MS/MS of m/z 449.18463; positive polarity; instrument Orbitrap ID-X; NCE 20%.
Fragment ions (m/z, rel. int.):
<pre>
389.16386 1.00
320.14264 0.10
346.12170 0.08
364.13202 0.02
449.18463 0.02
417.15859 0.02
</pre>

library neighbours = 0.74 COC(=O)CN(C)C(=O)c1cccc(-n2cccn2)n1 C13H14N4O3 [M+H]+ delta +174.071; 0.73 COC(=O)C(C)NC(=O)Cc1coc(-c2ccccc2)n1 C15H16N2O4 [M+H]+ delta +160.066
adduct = [M+H]+
neutral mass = 448.1780
formula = C21H28N4O5S
fragments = 389.16386 C19H25N4O3S+; 346.12170 C17H20N3O3S+; 320.14264 C16H22N3O2S+
smiles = COC(=O)C(C)NC(=O)N1CCCN(C2=NS(=O)(=O)C(c3ccc(C)cc3)=C2C)CC1
name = METHYL N-({4-[4-METHYL-5-(4-METHYLPHENYL)-1,1-DIOXIDO-3-ISOTHIAZOLYL]-1,4-DIAZEPAN-1-YL}CARBONYL)ALANINATE
